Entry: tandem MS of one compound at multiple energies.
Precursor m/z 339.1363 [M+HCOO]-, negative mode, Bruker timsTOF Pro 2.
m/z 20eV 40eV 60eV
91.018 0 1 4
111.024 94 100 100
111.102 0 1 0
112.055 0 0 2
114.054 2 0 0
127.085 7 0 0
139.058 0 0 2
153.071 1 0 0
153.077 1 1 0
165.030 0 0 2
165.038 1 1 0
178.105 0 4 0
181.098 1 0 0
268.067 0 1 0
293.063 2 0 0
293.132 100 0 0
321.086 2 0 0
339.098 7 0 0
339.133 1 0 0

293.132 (C15H18FN2O3-) dominates at low energy and 111.024 (C9H3-) at high energy.
From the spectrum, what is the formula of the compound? C15H19FN2O3. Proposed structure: CC(Oc1ccc(F)cc1)C(=O)N1CCCC(C(N)=O)C1.
